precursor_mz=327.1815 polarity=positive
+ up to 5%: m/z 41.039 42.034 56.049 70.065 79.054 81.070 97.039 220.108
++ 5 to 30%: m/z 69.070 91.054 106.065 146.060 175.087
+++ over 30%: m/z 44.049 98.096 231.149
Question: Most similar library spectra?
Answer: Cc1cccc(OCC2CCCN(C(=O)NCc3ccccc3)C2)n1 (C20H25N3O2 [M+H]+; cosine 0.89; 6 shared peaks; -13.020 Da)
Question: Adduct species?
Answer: [M+H]+
Question: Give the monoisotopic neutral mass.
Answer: 326.1743
Question: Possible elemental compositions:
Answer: C18H22N4O2 (-0.2 ppm), C18H30OS2 (+1.3 ppm), C12H28Cl2N6 (-3.1 ppm); 17 CHNOPSFCl formulas within 5 ppm
Question: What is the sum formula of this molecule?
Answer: C18H22N4O2
Question: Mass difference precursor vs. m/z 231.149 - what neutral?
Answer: C4H4N2O
Question: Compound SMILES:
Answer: Cc1ccc(NC(=O)N2CCCC(COc3ncccn3)C2)cc1
Question: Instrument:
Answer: Orbitrap ID-X, MSn scans merged into one pseudo-MS2
Question: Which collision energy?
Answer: merged NCE 15/20/40/60
